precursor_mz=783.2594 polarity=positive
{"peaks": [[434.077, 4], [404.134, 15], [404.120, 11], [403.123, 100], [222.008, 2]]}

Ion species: [2M+Na]+. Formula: C19H19F3N2O3. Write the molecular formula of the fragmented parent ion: C38H38F6N4NaO6+. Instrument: Bruker timsTOF Pro 2. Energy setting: 60 eV. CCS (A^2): 281.9.
